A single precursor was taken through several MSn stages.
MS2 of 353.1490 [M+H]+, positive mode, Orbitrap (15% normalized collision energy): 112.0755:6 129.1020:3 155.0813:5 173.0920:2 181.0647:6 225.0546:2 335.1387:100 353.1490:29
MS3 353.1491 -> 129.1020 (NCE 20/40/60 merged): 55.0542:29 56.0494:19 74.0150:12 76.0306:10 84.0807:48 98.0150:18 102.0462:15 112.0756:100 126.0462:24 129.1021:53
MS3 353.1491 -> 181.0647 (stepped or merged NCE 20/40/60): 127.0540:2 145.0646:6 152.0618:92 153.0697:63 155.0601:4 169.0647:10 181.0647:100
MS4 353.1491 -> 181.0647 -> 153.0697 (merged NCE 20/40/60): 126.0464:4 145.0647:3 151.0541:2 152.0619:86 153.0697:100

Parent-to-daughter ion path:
C20H21N2O4+ -(C14H8O3)-> C6H13N2O+
C20H21N2O4+ -(C7H12N2O3)-> C13H9O+ -(CO)-> C12H9+
{"formula": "C20H20N2O4", "smiles": "NC(=O)C1CCN(C(=O)c2ccccc2-c2ccccc2C(=O)O)CC1"}
